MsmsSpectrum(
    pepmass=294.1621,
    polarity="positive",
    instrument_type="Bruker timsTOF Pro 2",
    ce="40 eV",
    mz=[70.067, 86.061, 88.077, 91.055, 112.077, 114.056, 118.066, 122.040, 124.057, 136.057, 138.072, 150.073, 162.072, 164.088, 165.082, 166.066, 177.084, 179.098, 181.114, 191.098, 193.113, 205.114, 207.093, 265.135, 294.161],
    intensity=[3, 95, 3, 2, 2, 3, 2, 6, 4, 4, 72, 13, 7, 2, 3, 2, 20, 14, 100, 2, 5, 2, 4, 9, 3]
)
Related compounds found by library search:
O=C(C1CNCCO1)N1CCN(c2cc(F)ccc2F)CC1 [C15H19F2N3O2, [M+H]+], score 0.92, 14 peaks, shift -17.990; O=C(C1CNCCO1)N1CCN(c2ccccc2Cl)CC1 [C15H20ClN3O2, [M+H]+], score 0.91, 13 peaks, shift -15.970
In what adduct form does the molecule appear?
[M+H]+
Molecular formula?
C15H20FN3O2
Precursor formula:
C15H21FN3O2+
Give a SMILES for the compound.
O=C(C1CNCCO1)N1CCN(c2ccccc2F)CC1
